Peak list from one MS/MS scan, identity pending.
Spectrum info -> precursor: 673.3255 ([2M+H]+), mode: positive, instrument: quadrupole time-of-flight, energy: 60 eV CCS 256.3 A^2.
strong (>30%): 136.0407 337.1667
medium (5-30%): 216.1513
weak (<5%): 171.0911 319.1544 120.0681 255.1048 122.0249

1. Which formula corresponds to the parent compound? C19H20N4O2
2. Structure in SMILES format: COc1ncccc1C(=O)N1CCC(c2c[nH]c3ncccc23)CC1
